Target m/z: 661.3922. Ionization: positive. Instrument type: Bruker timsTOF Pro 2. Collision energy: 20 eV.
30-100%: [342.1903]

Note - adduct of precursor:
[2M+Na]+
Give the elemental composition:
C16H25N5O2
Annotated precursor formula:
C32H50N10NaO4+
Fragment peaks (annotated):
342.1903 C16H25N5NaO2+
